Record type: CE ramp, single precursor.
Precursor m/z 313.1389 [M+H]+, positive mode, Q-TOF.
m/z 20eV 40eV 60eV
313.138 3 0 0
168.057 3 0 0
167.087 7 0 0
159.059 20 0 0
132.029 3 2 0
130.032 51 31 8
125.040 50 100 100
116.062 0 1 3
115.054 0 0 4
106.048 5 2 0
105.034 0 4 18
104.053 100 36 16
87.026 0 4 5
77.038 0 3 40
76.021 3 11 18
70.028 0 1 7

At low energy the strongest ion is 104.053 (C4H10NS+), but at high energy 125.040 (C7H6FO+) outgrows it.
formula	C15H21FN2O2S
smiles	CC(C)Oc1ccc(CNC(=O)N2CCSCC2)cc1F
